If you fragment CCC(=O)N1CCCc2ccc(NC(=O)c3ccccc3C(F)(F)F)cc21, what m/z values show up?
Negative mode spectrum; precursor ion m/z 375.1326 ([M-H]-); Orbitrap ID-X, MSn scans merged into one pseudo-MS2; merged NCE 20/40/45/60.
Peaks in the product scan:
41.998 [15]
44.998 [7]
68.996 [18]
143.061 [4]
145.027 [100]
171.056 [4]
173.072 [20]
189.017 [3]
229.098 [12]
279.094 [23]
375.134 [34]
